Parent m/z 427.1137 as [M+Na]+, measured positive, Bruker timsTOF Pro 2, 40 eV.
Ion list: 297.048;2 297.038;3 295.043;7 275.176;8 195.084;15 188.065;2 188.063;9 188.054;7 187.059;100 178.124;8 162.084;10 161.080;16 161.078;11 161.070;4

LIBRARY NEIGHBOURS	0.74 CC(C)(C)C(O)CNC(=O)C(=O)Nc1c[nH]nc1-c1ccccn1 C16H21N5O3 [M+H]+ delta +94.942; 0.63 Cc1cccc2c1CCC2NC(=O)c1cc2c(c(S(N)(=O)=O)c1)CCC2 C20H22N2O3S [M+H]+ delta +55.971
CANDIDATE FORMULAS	C17H25O9P (+2.1 ppm), C18H18F2N6OS (+3.4 ppm), C16H24F4O5S (-8.9 ppm); 183 CHNOPSFCl formulas within 10 ppm
FORMULA	C18H18F2N6OS
SMILES	Cc1nc(NC(=O)NCc2nnc3n2CCC3)sc1Cc1ccc(F)cc1F
